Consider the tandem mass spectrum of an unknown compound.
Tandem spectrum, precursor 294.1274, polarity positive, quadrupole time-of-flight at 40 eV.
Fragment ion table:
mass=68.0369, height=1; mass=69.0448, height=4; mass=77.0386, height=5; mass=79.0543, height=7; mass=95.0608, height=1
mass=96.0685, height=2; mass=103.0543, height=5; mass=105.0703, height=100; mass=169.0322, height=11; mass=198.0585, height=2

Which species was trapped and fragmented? [M+H]+
Mass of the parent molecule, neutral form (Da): 293.1198
List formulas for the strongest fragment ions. 169.0322 C8H9O2S+; 105.0703 C8H9+; 103.0543 C8H7+; 77.0386 C6H5+; 69.0448 C3H5N2+
Identify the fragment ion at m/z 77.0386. C6H5+
Formula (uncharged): C14H19N3O2S
Structure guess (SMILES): Cc1ccc(C)c(S(=O)(=O)NCCCn2ccnc2)c1
